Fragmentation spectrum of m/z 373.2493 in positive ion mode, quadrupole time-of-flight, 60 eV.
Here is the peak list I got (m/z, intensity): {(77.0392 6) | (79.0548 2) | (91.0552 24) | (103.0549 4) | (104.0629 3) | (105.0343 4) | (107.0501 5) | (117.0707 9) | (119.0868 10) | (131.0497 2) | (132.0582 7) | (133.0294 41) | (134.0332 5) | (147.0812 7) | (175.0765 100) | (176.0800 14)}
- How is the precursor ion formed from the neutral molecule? [M+H]+
- Formula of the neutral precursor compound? C22H32N2O3
- Tentative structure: CC1CN(C(=O)C(C)(C)C)CC(C)N1C(=O)c1ccc2c(c1)CC(C)(C)O2
